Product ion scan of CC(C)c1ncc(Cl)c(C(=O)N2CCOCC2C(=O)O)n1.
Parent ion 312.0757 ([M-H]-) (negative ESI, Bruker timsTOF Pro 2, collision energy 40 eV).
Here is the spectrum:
abundant [30-100%]	171.033 [C7H8ClN2O-]
less abundant [5-30%]	155.038 [C7H8ClN2-], 169.055, 174.104 [C10H12N3-]
low abundance [0-5%]	199.030
